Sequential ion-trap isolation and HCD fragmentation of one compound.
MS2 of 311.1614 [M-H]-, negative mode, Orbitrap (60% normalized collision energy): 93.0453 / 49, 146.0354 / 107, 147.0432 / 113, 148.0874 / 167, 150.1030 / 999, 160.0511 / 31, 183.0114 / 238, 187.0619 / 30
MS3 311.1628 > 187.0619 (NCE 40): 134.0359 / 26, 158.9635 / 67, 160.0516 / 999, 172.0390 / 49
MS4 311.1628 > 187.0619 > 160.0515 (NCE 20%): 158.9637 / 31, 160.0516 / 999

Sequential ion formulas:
C16H19N6O- -(C7H12N2)-> C9H7N4O- -(CHN)-> C8H6N3O-
Q: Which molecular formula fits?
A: C16H20N6O
Q: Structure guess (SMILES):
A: n1cc[nH]c1C1CCN(Cc2nc3nc(OC)ccc3[nH]2)CC1
